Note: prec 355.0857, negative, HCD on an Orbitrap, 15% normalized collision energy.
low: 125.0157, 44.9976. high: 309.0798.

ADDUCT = [M+HCOO]-
NEUTRAL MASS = 310.0873
CANDIDATE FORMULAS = C9H17F3O8 (-0.2 ppm), C10H17Cl2FN6 (-0.3 ppm), C18H15ClN2O (+0.7 ppm), C10H19ClN4O3S (+2.8 ppm); 31 CHNOPSFCl formulas within 5 ppm
FORMULA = C18H15ClN2O
FRAGMENTS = 309.0798 C18H14ClN2O-; 125.0157 C7H6Cl-
GROUPS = amide; benzene ring; pyridine; aryl chloride
SMILES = Cc1ccc2c(NC(=O)Cc3ccc(Cl)cc3)cccc2n1
